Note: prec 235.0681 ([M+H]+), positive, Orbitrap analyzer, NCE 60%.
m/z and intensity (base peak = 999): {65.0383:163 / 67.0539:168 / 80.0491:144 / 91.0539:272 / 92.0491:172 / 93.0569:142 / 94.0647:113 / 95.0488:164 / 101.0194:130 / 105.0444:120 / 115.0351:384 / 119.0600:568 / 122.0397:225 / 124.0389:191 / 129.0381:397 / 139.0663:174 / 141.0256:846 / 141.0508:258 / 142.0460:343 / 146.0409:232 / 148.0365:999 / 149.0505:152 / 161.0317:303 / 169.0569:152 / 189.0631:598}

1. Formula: C9H9F3N2O2
2. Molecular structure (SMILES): O=C(O)Cn1nc(C(F)(F)F)c2c1CCC2
